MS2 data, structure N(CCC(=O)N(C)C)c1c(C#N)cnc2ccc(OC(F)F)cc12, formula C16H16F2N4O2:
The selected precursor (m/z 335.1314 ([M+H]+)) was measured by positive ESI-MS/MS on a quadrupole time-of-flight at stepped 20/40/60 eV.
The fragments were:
#1 72.045:31
#2 72.081:2
#3 100.076:39
#4 154.053:4
#5 169.064:3
#6 170.072:3
#7 180.056:8
#8 181.064:27
#9 197.059:4
#10 198.067:30
#11 228.058:2
#12 236.063:4
#13 248.063:90
#14 290.074:5
#15 335.132:100
CCS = 176.8
